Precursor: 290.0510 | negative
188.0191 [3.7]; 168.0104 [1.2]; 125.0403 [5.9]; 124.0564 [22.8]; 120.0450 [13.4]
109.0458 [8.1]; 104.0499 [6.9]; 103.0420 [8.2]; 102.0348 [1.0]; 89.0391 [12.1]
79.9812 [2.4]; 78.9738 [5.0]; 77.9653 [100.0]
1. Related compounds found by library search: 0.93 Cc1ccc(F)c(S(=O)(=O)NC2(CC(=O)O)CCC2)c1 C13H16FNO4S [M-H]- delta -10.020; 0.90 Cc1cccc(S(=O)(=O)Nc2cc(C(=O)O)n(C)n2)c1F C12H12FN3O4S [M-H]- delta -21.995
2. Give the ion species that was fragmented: [M-H]-
3. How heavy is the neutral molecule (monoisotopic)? 291.0577
4. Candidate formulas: C11H14FNO5S (+2.1 ppm), C10H13NO9 (-2.6 ppm), C7H13F3N3O4P (-4.5 ppm); 46 CHNOPSFCl formulas within 10 ppm
5. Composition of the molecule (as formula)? C11H14FNO5S
6. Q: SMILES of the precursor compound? Cc1cccc(S(=O)(=O)NCC(C)(O)C(=O)O)c1F
7. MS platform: Bruker timsTOF Pro 2
8. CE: 60 eV
